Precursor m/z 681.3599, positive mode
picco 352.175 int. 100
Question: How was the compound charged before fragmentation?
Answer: [2M+Na]+
Question: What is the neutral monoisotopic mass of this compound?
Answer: 329.1852
Question: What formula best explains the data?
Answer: C17H23N5O2
Question: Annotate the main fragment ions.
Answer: 352.175 C17H23N5NaO2+
Question: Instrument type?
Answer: Bruker timsTOF Pro 2
Question: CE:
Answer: stepped 20/40/60 eV
Question: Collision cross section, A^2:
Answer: 253.3
